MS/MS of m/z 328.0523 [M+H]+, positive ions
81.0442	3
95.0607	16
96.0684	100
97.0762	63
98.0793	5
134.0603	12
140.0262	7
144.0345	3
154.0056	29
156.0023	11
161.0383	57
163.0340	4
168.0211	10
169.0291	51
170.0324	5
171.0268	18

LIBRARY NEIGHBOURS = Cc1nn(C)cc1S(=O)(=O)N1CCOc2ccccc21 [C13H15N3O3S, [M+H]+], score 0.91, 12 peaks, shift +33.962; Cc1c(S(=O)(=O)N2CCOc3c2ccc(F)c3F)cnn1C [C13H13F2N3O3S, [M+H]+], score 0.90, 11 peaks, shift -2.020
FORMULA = C13H14ClN3O3S
SMILES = Cc1n[nH]c(C)c1S(=O)(=O)N1CCOc2ccc(Cl)cc21
INSTRUMENT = Bruker timsTOF Pro 2
COLLISION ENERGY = 40 eV
CCS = 170.1
